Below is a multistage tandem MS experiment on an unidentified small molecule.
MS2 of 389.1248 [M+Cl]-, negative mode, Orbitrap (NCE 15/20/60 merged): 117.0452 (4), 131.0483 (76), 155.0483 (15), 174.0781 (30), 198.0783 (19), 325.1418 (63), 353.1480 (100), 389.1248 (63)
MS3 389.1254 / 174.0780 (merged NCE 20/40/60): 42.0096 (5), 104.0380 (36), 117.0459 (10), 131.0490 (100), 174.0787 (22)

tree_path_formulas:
C16H18ClN8O2-, minus C8H10ClN3O2 gives C8H8N5-
{"formula": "C16H18N8O2", "smiles": "c1ccc(-c2nnnn2C)cc1NC(=O)c1cn(CC2(C)COC2)nn1"}
